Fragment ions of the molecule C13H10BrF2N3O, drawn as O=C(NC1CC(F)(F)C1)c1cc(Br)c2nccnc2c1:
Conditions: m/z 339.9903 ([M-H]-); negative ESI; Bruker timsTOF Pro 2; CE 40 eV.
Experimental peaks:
m/z=78.918 | rel_int=100
m/z=94.035 | rel_int=5
m/z=153.946 | rel_int=5
m/z=158.016 | rel_int=2
